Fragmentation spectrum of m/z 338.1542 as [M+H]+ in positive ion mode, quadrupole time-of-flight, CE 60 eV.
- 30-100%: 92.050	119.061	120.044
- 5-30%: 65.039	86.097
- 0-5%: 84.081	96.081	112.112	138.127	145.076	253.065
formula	C16H23N3O3S
smiles	C1CCCCN1C1CS(=O)(=O)CC1NC(=O)c1ccc(C)nc1
